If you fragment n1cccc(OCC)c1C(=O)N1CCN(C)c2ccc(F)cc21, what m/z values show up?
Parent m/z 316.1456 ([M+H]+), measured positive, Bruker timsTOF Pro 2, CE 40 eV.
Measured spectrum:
166.0913 7 C9H11FN2+
165.0829 3 C9H10FN2+
151.0654 2 C8H8FN2+
150.0558 14 C8H8NO2+
132.0460 4
122.0608 100
104.0502 15
94.0659 8
78.0348 13
77.0392 3
Ion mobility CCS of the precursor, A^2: 165.4
